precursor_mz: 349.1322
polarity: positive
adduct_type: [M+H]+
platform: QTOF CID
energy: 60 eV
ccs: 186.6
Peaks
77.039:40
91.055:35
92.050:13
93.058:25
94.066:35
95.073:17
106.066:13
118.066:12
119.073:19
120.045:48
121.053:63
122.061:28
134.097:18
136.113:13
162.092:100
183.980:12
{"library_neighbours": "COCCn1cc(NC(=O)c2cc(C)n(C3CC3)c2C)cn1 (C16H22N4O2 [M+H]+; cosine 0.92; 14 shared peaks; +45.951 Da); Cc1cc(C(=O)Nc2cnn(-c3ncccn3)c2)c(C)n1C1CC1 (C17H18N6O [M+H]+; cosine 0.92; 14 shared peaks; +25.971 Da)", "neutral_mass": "348.1241", "formula": "C18H21ClN2O3", "diagnostic_ions": "77.039 = phenyl", "rdbe": "9", "smiles": "COc1cc(NC(=O)c2cc(C)n(C3CC3)c2C)c(OC)cc1Cl"}
